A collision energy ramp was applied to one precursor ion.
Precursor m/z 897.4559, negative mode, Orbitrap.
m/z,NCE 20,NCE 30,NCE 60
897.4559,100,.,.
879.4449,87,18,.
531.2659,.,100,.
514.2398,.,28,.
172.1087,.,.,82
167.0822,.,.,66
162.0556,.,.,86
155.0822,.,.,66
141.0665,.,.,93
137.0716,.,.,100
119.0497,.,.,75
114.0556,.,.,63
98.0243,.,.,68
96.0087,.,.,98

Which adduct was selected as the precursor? [M-H]-. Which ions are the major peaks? 879.4449 C41H59N12O10-; 114.0556 C5H8NO2-; 98.0243 C4H4NO2-; 96.0087 C4H2NO2-. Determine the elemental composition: C41H62N12O11. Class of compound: Carboxylic acids and derivatives / Amino acids, peptides, and analogues. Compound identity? Angiotensin (1-7). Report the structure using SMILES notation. CCC(C)C(NC(=O)C(Cc1ccc(O)cc1)NC(=O)C(NC(=O)C(CCCN=C(N)N)NC(=O)C(N)CC(=O)O)C(C)C)C(=O)NC(Cc1cnc[nH]1)C(=O)N1CCCC1C(=O)O.
